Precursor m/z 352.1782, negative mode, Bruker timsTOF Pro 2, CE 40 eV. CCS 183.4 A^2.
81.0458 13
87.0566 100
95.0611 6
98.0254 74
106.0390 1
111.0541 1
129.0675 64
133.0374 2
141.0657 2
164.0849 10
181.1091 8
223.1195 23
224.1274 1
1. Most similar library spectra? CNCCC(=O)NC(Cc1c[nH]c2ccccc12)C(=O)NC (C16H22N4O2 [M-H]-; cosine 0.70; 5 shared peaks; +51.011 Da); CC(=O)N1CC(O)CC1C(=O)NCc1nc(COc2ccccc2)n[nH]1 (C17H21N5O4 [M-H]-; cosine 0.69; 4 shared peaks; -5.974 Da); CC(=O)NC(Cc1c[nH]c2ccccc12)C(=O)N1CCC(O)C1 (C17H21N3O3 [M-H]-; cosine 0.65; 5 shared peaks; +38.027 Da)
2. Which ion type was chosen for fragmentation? [M-H]-
3. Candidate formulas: C19H23N5O2 (+0.9 ppm), C15H28FNO7 (+1.4 ppm), C16H29F2NO3S (+5.3 ppm), C15H29ClFN3O3 (-7.6 ppm), C11H24FN7O5 (+9.0 ppm); 33 CHNOPSFCl formulas within 10 ppm
4. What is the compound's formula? C19H23N5O2
5. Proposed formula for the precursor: C19H22N5O2-
6. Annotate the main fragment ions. 223.1195 C10H15N4O2-, 181.1091 C8H13N4O-, 164.0849 C8H10N3O-, 129.0675 C5H9N2O2-, 98.0254 C4H4NO2-, 95.0611 C5H7N2-, 81.0458 C4H5N2-
7. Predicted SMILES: CC(=O)NC(Cc1c[nH]c2ccccc12)C(=O)N(C)Cc1cnn(C)c1
